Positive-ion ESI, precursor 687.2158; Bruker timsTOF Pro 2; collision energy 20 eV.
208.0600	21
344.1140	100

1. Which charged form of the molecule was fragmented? [2M+H]+
2. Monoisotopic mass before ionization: 343.1056
3. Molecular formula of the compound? C18H17NO6
4. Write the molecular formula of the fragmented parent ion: C36H35N2O12+
5. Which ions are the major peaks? 344.1140 C18H18NO6+, 208.0600 C10H10NO4+
6. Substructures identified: carboxylic acid; amide; benzene ring; pyrrolidine; furan
7. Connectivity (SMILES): C1CCC(c2ccc3c(c2)OCCO3)N1C(=O)c1cc(C(=O)O)co1
